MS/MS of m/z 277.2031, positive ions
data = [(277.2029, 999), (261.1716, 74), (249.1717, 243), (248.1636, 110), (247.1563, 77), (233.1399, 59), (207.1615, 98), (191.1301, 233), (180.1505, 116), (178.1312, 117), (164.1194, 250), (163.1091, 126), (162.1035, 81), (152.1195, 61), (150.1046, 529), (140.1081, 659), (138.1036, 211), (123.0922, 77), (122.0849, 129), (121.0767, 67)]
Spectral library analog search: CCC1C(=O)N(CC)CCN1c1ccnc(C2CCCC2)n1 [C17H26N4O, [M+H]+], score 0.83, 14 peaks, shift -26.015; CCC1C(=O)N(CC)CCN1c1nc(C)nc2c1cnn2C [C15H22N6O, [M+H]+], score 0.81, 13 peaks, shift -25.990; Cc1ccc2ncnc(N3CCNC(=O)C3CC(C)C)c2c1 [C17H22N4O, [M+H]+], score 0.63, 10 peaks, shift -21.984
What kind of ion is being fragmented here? [M+H]+
Based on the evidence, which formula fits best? C15H24N4O
MS2 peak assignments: 164.1194 C9H14N3+, 150.1046 C8H12N3+, 140.1081 C8H14NO+
Give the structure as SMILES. CCC1C(=O)N(CC)CCN1c1ccnc(C(C)C)n1
Instrument: Bruker timsTOF Pro 2
Energy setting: 40 eV
Collision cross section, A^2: 169.8
